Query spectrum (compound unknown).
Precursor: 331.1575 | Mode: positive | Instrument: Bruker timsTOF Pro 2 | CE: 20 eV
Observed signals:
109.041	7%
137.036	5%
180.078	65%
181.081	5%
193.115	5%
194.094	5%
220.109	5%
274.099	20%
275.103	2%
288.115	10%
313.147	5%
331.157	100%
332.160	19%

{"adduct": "[M+H]+", "formula": "C17H19FN4O2", "smiles": "COc1cncc(C(=O)N2CCN(c3cccc(F)c3)CC2C)n1"}
